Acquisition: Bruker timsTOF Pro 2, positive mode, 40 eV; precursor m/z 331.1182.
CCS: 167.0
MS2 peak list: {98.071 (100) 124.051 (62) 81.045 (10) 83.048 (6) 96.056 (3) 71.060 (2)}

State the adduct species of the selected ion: [M+H]+. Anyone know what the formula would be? C14H14F4N4O. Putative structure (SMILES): Cn1nccc1NC(=O)NC(C)(c1ccc(F)cc1)C(F)(F)F.
